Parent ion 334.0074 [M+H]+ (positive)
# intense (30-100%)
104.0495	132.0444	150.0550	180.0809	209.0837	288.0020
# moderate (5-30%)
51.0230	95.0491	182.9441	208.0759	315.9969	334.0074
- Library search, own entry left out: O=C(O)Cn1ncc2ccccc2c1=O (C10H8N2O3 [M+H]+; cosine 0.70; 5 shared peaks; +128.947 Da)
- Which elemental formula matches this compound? C15H12BrNO3
- Which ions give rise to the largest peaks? 288.0020 C14H11BrNO+, 180.0809 C13H10N+, 132.0444 C8H6NO+
- Can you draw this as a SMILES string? c1(CC(=O)O)cccc(C(=O)c2ccc(Br)cc2)c1N
- Compound: Bromfenac
- Instrument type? Orbitrap ID-X, MSn scans merged into one pseudo-MS2
- Collision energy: merged NCE 20/30/40/60
